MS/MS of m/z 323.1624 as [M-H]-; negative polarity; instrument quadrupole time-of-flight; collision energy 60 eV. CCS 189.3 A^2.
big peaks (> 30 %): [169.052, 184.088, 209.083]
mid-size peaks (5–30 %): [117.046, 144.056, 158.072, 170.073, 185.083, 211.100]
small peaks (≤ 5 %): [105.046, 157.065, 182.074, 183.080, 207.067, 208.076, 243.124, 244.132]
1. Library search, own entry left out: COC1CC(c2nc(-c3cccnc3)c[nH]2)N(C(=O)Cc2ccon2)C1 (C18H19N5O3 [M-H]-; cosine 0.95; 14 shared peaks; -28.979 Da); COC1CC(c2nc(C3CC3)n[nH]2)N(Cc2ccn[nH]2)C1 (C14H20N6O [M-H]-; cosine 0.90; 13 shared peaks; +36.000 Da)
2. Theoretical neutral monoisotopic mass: 324.1699
3. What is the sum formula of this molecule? C17H20N6O
4. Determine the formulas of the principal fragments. 211.100 C12H11N4-, 209.083 C12H9N4-, 185.083 C10H9N4-, 184.088 C11H10N3-, 169.052 C9H5N4-, 158.072 C9H8N3-, 144.056 C8H6N3-, 117.046 C7H5N2-
5. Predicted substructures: methoxy, tertiary amine, pyridine, pyrrolidine, imidazole, pyrazole
6. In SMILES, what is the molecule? COC1CC(c2nc(-c3cccnc3)c[nH]2)N(Cc2ccn[nH]2)C1
